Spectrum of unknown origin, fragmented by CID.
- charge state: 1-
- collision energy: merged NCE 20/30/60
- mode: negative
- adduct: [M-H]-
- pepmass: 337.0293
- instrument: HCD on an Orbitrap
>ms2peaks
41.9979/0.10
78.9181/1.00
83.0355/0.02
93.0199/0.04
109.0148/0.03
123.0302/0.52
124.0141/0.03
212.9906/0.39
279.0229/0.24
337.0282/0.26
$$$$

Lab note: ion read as [M-H]-, so M = 337.0293 + 1.0073 = 338.0366 Da.
The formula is C13H15BrN4O2 (-3.7 ppm, RDBE 8).
Subformula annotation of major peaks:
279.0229 C11H12BrN4-, loss of C2H2O2
123.0302 C4H3N4O-, loss of C9H11BrO
93.0199 C3HN4-, loss of C10H13BrO2
78.9181 Br-, loss of C13H14N4O2; bromide
41.9979 CNO-, loss of C12H14BrN3O; cyanate
Parts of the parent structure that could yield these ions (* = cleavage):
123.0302 *CC(=O)Nc1ncn[nH]1
We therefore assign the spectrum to O(CC(=O)Nc1ncn[nH]1)c1ccc(C(C)C)cc1Br, a compound of formula C13H15BrN4O2.
